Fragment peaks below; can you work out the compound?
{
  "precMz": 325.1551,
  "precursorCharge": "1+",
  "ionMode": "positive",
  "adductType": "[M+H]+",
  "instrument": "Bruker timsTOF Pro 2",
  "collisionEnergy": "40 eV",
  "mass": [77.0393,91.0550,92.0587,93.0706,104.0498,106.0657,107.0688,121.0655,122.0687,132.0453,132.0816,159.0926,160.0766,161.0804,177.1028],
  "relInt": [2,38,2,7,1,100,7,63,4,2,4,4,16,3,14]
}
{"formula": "C19H20N2O3", "smiles": "COc1ccccc1CC(=O)NC1CCN(c2ccccc2)C1=O"}
